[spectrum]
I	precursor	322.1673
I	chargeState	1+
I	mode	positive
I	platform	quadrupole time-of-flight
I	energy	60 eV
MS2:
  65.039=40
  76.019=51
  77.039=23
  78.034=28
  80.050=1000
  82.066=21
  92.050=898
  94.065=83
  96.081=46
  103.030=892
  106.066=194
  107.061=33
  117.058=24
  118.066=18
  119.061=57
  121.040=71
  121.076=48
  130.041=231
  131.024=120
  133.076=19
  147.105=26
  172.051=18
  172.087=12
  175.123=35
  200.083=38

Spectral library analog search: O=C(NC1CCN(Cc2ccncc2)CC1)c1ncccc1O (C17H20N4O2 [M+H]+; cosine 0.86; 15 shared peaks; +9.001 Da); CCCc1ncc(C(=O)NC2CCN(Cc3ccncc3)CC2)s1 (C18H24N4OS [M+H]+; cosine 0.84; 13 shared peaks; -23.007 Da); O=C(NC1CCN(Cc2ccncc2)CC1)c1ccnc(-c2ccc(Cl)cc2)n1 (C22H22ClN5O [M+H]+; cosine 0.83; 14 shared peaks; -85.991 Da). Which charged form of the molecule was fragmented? [M+H]+. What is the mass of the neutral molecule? 321.1590. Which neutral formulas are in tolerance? C12H24ClF4N3 (+1.7 ppm), C10H23F4N5S (-3.1 ppm), C18H19N5O (+3.3 ppm), C12H21F2N5O3 (-3.8 ppm), C18H27NS2 (+4.8 ppm); 24 CHNOPSFCl formulas within 10 ppm. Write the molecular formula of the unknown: C18H19N5O. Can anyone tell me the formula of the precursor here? C18H20N5O+. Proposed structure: C1CC(NC(=O)c2cc(C#N)ccn2)CCN1Cc1ccncc1.
